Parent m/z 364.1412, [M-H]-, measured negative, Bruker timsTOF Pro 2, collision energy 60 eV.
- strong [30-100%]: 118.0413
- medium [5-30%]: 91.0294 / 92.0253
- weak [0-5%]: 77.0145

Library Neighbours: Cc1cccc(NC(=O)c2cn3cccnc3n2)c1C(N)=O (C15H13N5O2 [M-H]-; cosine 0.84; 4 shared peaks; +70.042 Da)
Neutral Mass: 365.1488
Formula: C19H19N5O3
Precursor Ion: C19H18N5O3-
Fragments: 118.0413 C6H4N3-
Name: N-[4-methyl-3-(morpholine-4-carbonyl)phenyl]imidazo[1,2-a]pyrimidine-2-carboxamide
Smiles: Cc1ccc(NC(=O)c2cn3cccnc3n2)cc1C(=O)N1CCOCC1
